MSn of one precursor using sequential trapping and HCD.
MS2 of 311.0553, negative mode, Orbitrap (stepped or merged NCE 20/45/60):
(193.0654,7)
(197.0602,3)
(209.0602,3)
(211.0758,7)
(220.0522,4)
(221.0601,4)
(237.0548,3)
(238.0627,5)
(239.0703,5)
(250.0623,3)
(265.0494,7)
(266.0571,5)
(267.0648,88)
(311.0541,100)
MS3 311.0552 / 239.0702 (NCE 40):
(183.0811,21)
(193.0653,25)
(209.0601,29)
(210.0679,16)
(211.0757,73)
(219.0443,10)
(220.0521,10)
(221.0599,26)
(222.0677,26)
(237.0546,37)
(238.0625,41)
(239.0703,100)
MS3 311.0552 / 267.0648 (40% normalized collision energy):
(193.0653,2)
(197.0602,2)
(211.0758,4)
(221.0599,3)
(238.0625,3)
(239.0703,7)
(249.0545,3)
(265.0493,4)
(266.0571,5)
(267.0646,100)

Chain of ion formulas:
C17H11O6-, minus C2O3 gives C15H11O3-
C17H11O6-, minus CO2 gives C16H11O4-
Which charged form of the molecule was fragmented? [M-H]-. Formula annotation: C17H12O6. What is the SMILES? c1(O)cc2cc(C(=O)O)cc(-c3ccc(O)c(O)c3)c2cc1O. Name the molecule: KS IV.
